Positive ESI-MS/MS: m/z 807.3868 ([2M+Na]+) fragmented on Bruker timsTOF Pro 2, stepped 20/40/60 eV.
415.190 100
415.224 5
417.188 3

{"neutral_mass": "392.1994", "formula": "C18H28N6O2S", "precursor_ion": "C36H56N12NaO4S2+"}
